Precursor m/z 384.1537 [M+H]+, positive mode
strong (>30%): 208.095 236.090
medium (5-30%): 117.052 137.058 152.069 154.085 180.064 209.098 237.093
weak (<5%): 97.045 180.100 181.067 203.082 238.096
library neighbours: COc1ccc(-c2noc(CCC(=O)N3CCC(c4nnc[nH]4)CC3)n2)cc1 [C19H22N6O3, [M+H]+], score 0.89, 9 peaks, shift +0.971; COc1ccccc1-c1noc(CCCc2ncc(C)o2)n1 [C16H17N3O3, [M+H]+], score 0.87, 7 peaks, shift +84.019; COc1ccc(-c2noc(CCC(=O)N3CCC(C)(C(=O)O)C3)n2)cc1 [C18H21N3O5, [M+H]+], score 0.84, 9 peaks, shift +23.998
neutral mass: 383.1457
candidate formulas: C12H26Cl2F3N5O (-0.6 ppm), C18H20F3N3O3 (+2.0 ppm), C12H25ClF3N3O5 (+7.7 ppm), C18H26FN3OS2 (-9.7 ppm); 100 CHNOPSFCl formulas within 10 ppm
formula: C18H20F3N3O3
precursor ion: C18H21F3N3O3+
smiles: COc1ccc(-c2noc(CCC(=O)N3CCCC(C(F)(F)F)C3)n2)cc1
instrument: Bruker timsTOF Pro 2
collision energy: 40 eV
ccs: 187.2
